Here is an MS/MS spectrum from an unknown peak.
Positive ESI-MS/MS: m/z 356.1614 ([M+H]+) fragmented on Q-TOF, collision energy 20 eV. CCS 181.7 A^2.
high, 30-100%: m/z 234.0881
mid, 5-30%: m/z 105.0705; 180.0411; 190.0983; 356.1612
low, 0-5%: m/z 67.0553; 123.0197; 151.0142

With [M+H]+ as the ion type, we get M = 356.1614 - 1.0073 = 355.1541.
Elemental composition C19H21N3O4 (+2.6 ppm, RDBE 11), picked from 57 formulas within 10 ppm.
Reading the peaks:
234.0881 C11H12N3O3+, loss of C8H10O
190.0983 C10H12N3O+, loss of C9H10O3
180.0411 C7H6N3O3+, loss of C12H16O
105.0705 C8H9+, loss of C11H13N3O4
We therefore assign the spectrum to O=C(O)c1cnc(C(=O)N2CCC(OCCc3ccccc3)CC2)cn1, a compound of formula C19H21N3O4.
